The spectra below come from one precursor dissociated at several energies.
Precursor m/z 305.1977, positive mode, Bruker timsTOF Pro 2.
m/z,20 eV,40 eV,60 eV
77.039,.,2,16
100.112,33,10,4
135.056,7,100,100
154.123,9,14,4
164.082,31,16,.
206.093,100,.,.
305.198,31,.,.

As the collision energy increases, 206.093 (C10H12N3O2+) gives way to 135.056 (C7H7N2O+) as the dominant ion.
Adduct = [M+H]+
Fragments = 206.093 C10H12N3O2+, 164.082 C8H10N3O+, 154.123 C9H16NO+, 135.056 C7H7N2O+, 100.112 C6H14N+
Formula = C16H24N4O2
Smiles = C(CNC(=O)c1cc(C2CC2)[nH]n1)C(=O)N1CCCCC1C
